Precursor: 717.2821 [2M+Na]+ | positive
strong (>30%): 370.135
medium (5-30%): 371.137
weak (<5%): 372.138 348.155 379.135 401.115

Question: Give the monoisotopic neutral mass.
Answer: 347.1457
Question: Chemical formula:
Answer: C15H20F3N3O3
Question: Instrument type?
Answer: Bruker timsTOF Pro 2
Question: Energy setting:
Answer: 20 eV
Question: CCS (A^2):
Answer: 256.4
